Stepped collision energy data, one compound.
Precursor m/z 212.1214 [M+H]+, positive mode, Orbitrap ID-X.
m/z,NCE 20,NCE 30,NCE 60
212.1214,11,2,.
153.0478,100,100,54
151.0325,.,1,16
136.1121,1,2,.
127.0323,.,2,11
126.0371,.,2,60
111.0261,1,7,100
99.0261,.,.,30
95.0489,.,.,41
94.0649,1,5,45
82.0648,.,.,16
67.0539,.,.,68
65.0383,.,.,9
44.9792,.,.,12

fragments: 153.0478 C7H9N2S+; 151.0325 C7H7N2S+; 127.0323 C5H7N2S+; 126.0371 C6H8NS+; 82.0648 C5H8N+; 67.0539 C5H7+
formula: C10H17N3S
smiles: CCCNC1CCc2nc(N)sc2C1
